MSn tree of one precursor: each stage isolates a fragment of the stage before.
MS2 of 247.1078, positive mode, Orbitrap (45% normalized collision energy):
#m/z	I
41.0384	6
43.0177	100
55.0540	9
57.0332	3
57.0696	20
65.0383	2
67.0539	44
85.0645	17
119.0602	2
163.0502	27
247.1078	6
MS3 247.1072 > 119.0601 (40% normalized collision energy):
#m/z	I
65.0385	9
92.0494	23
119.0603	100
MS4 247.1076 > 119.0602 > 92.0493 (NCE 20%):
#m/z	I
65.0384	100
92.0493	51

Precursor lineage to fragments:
C13H15N2O3+ -(C6H8O3)-> C7H7N2+ -(CHN)-> C6H6N+
{"adduct": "[M+H]+", "formula": "C13H14N2O3", "smiles": "O=C(O)c1ccc2c(c1)ncn2CC1CCCO1", "name": "1-(Oxolan-2-ylmethyl)-1H-1,3-benzodiazole-5-carboxylic acid"}
